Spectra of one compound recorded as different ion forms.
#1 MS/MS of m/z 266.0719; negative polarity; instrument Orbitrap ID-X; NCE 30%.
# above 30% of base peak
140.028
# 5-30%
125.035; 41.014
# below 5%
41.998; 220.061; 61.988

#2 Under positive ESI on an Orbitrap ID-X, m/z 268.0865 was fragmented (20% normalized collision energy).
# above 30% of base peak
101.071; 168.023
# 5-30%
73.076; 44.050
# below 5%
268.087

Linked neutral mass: 267.0792 from 266.0719 as [M-H]-; 267.0792 from 268.0865 as [M+H]+
{"formula": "C10H13N5O2S", "fragments": "from the [M-H]- precursor, 140.028 C5H6N3S-, 125.035 C5H5N2O2-, 41.014 CHN2-", "smiles": "O=C(Nc1nc(C2CC2)ns1)NC1CCNC1=O"}
